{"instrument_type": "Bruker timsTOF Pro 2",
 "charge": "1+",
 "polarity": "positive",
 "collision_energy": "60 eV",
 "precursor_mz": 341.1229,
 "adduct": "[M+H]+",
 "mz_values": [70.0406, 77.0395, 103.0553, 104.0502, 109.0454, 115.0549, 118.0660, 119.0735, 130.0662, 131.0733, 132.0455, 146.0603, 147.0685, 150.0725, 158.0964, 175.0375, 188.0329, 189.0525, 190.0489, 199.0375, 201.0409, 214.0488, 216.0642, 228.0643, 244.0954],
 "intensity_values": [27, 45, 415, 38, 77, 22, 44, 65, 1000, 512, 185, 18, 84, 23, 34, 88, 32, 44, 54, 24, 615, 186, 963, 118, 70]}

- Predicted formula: C15H15F3N4O2
- Suggested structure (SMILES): CC(C(=O)N1CCCc2cc(OC(F)(F)F)ccc21)n1cncn1
